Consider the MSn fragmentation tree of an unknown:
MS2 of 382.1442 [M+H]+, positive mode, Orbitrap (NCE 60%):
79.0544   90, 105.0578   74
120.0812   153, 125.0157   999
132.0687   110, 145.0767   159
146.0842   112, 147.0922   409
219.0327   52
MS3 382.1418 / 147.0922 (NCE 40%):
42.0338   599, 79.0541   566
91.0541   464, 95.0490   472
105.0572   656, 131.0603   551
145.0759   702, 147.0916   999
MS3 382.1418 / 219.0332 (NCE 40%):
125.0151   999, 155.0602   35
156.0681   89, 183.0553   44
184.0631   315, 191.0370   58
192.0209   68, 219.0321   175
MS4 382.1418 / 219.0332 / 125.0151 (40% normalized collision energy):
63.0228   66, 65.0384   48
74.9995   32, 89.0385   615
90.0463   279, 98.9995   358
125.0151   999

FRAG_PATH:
C20H21ClN5O+, minus C11H10ClN3O gives C9H11N2+
C20H21ClN5O+, minus C9H13N3 gives C11H8ClN2O+, minus C4H2N2O gives C7H6Cl+
Give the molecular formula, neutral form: C20H20ClN5O. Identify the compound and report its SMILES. CN(C)c1ccc(C=NNC(=O)c2ccn(Cc3ccc(Cl)cc3)n2)cc1. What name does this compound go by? 1-(4-chlorobenzyl)-N'-[4-(dimethylamino)benzylidene]-1H-pyrazole-3-carbohydrazide.
